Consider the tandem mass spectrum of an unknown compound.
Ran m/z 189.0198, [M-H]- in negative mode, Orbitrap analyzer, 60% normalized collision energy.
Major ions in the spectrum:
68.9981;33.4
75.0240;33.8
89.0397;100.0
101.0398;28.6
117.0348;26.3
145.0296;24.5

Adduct [M-H]- -> M = 189.0198 + 1.0073 = 190.0271 Da
4 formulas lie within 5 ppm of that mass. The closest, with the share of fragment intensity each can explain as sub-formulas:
C5H9F3O2S -2.4 ppm, 0%
C10H6O4 +2.5 ppm, 100%
C7H7FO5 -3.6 ppm, 68%
C8H8F2OS +3.6 ppm, 77%
C10H6O4 accounts for m/z 145.0296 as C9H5O2-, something the runner-up C8H8F2OS cannot do.
Of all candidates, C10H6O4 explains the product ions best (+2.5 ppm, RDBE 8).
Identify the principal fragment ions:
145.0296 C9H5O2-, loss of carbon dioxide (CO2)
117.0348 C8H5O-, loss of C2O3
101.0398 C8H5-, loss of C2O4
Product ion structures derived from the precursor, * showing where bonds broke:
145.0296 *c1ccc2c(=O)ccoc2c1
All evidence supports C10H6O4 with the connectivity c1cc(C(=O)O)cc2occc(=O)c12.
